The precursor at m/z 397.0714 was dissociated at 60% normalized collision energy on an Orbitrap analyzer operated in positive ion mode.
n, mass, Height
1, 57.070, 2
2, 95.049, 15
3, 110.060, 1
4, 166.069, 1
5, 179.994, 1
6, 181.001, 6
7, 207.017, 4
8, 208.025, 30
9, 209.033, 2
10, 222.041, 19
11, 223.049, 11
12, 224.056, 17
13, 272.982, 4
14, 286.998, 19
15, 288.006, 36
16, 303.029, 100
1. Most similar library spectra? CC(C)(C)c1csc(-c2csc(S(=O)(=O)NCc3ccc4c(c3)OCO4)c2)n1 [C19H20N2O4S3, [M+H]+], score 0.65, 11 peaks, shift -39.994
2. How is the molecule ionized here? [M+H]+
3. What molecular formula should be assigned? C17H20N2O3S3
4. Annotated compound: 4-(4-tert-butyl-1,3-thiazol-2-yl)-N-[(5-methylfuran-2-yl)methyl]thiophene-2-sulfonamide
5. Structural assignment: Cc1ccc(CNS(=O)(=O)c2cc(-c3nc(C(C)(C)C)cs3)cs2)o1
